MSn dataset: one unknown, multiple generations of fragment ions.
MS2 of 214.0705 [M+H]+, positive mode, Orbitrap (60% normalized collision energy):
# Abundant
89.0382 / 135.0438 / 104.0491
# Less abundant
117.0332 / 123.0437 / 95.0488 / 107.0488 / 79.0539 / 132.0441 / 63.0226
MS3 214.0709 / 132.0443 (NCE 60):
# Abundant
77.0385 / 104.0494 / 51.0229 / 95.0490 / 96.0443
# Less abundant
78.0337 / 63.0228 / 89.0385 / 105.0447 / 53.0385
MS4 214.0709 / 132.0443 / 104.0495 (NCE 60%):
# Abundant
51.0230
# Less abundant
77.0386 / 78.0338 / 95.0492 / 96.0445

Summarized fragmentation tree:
C9H12NO5+, minus CH6O4 gives C8H6NO+, minus CO gives C7H6N+
- Which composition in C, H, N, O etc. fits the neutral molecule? C9H11NO5
- Molecular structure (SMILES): NC(C(=O)O)C(O)c1ccc(O)c(O)c1
- State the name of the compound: droxidopa
